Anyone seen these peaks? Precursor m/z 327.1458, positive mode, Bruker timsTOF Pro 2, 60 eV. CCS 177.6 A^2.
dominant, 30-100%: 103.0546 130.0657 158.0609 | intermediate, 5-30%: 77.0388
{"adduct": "[M+H]+", "formula": "C17H18N4O3", "fragments": "158.0609 C10H8NO+; 130.0657 C9H8N+; 77.0388 C6H5+", "smiles": "Cc1ccc2cc(C(=O)N3CCOC(c4nnc(C)o4)C3)[nH]c2c1"}
